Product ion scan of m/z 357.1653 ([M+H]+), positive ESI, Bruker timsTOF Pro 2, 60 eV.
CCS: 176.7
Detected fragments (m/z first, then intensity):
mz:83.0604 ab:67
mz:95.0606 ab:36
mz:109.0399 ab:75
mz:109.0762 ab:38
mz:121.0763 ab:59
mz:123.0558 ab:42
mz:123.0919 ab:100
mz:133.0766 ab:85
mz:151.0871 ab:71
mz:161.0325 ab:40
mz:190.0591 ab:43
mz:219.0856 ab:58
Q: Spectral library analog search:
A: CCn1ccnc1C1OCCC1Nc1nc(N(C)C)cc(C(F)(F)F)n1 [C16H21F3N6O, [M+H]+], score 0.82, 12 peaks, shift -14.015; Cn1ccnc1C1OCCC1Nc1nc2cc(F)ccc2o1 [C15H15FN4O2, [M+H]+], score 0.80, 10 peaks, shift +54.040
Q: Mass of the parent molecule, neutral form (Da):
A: 356.1572
Q: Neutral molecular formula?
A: C15H19F3N6O
Q: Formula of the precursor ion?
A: C15H20F3N6O+
Q: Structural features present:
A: imidazole, pyrimidine, trifluoromethyl
Q: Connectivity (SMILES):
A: CN(C)c1cc(C(F)(F)F)nc(NC2CCOC2c2nccn2C)n1
